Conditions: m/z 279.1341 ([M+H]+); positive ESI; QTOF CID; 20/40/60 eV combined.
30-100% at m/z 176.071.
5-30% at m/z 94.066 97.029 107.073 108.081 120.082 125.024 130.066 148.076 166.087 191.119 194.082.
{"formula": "C14H18N2O4", "smiles": "O=C(CN(Cc1cc(=O)c(O)co1)C1CC1)NC1CC1", "name": "N-cyclopropyl-2-{cyclopropyl[(5-hydroxy-4-oxo-4H-pyran-2-yl)methyl]amino}acetamide"}
